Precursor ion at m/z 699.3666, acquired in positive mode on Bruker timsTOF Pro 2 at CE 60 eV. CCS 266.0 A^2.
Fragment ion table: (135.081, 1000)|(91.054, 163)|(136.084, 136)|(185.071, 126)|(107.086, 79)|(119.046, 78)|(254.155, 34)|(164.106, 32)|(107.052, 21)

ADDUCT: [2M+H]+
NEUTRAL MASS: 349.1790
FORMULA: C21H23N3O2
RDBE: 12
SMILES: c1ccc(CN(C)C(=O)c2ccc(Cn3cccn3)cc2)c(OCC)c1
